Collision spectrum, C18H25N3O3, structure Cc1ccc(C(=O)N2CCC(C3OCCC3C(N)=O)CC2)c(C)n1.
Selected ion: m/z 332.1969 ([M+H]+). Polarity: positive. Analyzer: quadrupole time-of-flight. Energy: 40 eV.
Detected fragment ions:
```
mz:77.0395 int:24 "C6H5+";
mz:79.0548 int:30 "C6H7+";
mz:106.0656 int:439 "C7H8N+";
mz:134.0605 int:1000 "C8H8NO+";
mz:136.0762 int:205 "C8H10NO+";
mz:182.1183 int:40 "C10H16NO2+";
mz:199.1449 int:64 "C10H19N2O2+";
mz:332.1978 int:41 "C18H26N3O3+"
```
Ion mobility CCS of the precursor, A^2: 182.9
